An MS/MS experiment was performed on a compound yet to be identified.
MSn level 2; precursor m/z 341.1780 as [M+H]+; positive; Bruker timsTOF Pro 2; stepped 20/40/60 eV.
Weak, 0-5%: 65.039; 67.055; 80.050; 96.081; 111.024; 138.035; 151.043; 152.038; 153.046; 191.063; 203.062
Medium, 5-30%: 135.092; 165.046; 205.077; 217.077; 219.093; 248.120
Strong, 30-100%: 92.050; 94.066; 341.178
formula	C19H21FN4O
smiles	CN(Cc1cccnc1)CC1CCN(c2nc3cc(F)ccc3o2)C1
